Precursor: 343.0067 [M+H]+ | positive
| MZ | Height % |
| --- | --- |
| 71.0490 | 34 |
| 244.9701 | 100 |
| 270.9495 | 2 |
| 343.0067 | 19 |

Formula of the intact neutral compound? C14H12Cl2N2O2S
Identify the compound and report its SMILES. O=C(Nc1nc(-c2ccc(Cl)cc2Cl)cs1)C1CCCO1
Which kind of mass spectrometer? Orbitrap ID-X
Which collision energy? NCE 30
